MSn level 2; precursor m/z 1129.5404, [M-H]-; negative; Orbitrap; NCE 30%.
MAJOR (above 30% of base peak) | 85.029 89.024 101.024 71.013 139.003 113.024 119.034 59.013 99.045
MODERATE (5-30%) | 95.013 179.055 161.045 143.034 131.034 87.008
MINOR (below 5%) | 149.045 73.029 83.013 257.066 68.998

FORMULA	C55H86O24
PRECURSOR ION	C55H85O24-
FRAGMENTS	101.024 C4H5O3-; 89.024 C3H5O3-; 85.029 C4H5O2-
NP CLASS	Terpenoids / Triterpenoids
GROUPS	carboxylic acid, ester, alcohol, glycoside
SMILES	CC=C(C)C(=O)OC1C(O)C2(COC(C)=O)C(O)CC3(C)C(=CCC4C5(C)CCC(OC6OC(C(=O)O)C(OC7OC(CO)C(O)C(O)C7O)C(O)C6OC6OC(CO)C(O)C(O)C6O)C(C)(CO)C5CCC43C)C2CC1(C)C
MAIN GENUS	Aesculus
